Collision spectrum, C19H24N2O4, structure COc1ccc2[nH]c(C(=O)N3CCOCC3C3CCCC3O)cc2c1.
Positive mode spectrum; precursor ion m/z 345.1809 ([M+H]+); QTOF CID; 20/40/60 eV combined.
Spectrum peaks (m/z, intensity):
174.055=100 [C10H8NO2+];154.123=56 [C9H16NO+];327.171=48 [C19H23N2O3+];172.134=40 [C9H18NO2+];345.181=37 [C19H25N2O4+];146.061=35 [C9H8NO+];119.049=28;217.097=8 [C12H13N2O2+];86.060=8 [C4H8NO+];259.108=5 [C14H15N2O3+];130.050=4;198.113=3 [C10H16NO3+];148.076=3 [C9H10NO+]
